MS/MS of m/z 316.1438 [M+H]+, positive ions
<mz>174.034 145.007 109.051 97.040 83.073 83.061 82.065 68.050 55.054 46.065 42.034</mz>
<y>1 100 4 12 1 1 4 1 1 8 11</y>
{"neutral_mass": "315.1365", "formula": "C12H21N5O3S", "fragments": "145.007 C4H5N2O2S+, 97.040 C4H5N2O+, 82.065 C5H8N+, 46.065 C2H8N+, 42.034 C2H4N+", "smiles": "CCNC(=O)NC1CCN(S(=O)(=O)c2cnn(C)c2)CC1", "instrument": "Orbitrap ID-X", "collision_energy": "60% (normalized)"}
